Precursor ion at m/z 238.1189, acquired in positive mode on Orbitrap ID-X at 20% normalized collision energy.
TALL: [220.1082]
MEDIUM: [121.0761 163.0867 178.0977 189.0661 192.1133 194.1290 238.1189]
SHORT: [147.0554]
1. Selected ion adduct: [M+H]+
2. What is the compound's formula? C11H15N3O3
3. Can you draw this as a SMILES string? CN1C(=O)CCC(C(=O)O)C1c1cnn(C)c1
